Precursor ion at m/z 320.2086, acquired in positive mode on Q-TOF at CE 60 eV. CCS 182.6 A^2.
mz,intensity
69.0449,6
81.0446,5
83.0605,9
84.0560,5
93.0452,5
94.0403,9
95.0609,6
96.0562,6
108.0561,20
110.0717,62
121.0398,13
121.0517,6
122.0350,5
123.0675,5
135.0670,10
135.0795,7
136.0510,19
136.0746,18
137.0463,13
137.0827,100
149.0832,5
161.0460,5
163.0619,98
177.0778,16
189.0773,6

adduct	[M+H]+
formula	C16H25N5O2
smiles	CC1CC(CC(=O)Nc2cnc(N3CCNCC3)nc2)C(C)O1
